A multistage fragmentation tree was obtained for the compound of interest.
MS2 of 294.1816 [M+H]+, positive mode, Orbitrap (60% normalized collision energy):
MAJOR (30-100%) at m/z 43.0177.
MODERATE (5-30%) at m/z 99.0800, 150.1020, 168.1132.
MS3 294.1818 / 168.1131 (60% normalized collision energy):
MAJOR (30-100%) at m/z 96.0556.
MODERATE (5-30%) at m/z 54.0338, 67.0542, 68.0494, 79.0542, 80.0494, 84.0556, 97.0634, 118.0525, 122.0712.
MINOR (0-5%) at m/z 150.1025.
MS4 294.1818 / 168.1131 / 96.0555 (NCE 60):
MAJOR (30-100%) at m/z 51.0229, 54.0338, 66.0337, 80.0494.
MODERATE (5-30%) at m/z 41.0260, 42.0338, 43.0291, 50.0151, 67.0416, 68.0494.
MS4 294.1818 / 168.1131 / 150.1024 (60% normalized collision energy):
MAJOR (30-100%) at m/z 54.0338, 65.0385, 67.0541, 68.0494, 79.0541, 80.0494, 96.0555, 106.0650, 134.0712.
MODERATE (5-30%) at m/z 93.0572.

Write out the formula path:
C15H24N3O3+, minus C7H10O2 gives C8H14N3O+, minus C4H8O gives C4H6N3+
C15H24N3O3+, minus C7H10O2 gives C8H14N3O+, minus H2O gives C8H12N3+
Anyone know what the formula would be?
C15H23N3O3
Enter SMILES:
CC1CC(C)C(C(=O)Nc2cc(C3CCCOC3)[nH]n2)O1
